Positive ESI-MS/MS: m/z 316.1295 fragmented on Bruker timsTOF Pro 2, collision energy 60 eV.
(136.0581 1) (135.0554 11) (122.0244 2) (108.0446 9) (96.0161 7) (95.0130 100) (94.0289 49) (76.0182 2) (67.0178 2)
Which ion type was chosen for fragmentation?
[M+H]+
Mass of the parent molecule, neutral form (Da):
315.1219
Possible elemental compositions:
C8H19ClFN7O3 (+0.1 ppm), C16H17N3O4 (+1.0 ppm), C14H19F2N3OS (+1.7 ppm), C14H14FN7O (-6.9 ppm), C14H16F3N3O2 (+8.8 ppm); 43 CHNOPSFCl formulas within 10 ppm
Elemental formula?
C16H17N3O4
Give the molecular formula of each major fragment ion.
135.0554 C7H7N2O+, 95.0130 C5H3O2+, 94.0289 C5H4NO+
Please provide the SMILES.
CNC(=O)c1cc(OC2CCN(C(=O)c3ccco3)C2)ccn1
